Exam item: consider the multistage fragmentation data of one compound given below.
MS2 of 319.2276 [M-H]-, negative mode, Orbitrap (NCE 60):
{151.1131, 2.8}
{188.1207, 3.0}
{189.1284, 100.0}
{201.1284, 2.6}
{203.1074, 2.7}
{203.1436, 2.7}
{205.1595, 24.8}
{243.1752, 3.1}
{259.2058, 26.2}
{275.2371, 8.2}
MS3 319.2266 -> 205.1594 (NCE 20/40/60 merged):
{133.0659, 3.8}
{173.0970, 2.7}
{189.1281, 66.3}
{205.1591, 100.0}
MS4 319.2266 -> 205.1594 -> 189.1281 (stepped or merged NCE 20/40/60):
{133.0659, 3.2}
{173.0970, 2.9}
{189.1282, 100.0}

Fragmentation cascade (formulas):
C20H31O3- -(C6H10O2)-> C14H21O- -(CH4)-> C13H17O-
Q: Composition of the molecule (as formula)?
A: C20H32O3
Q: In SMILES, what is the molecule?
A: CC1=CC(=O)C2C(C)(C)CCCC2(C)C1CCC(C)CC(=O)O
Q: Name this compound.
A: 6-Oxocativic acid
